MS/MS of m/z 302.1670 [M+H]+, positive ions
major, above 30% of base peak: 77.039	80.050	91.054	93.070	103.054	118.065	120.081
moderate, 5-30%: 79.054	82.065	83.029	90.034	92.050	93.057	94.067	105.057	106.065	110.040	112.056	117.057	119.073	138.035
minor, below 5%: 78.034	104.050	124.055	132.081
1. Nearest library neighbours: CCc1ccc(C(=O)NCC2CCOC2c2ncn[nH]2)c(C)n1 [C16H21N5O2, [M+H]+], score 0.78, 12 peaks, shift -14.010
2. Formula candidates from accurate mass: C17H20FN3O (+2.3 ppm), C15H25FNO2P (-3.2 ppm), C16H25ClFNO (-3.8 ppm), C13H26ClF2NO2 (-7.6 ppm), C11H25ClFN3O3 (+9.5 ppm); 20 CHNOPSFCl formulas within 10 ppm
3. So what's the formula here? C17H20FN3O
4. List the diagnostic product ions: 77.039 = phenyl
5. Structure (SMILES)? O=C(CCN1CCCC1c1ccc[nH]1)Nc1ccccc1F
6. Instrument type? Bruker timsTOF Pro 2
7. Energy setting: 60 eV
8. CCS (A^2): 170.8
